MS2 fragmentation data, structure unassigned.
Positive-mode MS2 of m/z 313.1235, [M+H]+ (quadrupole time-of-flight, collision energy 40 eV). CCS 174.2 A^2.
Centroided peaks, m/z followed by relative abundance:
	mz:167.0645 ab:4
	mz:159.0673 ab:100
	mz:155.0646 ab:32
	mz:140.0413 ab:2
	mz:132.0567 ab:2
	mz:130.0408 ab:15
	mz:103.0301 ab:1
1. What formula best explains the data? C15H16N6S
2. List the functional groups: aniline nitrogen; pyridine; thiazole
3. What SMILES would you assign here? c1cnc2ccc(N3CCc4nc(N(C)C)sc4C3)nc2n1
